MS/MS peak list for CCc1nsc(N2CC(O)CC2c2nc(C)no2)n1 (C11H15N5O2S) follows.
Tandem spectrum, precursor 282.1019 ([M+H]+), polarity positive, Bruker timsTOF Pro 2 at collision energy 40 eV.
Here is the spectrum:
198.070:100 180.060:92 125.017:51 170.076:38 142.044:22 88.022:16 98.007:12 115.033:9 143.028:8 116.017:6 111.055:5 154.044:4
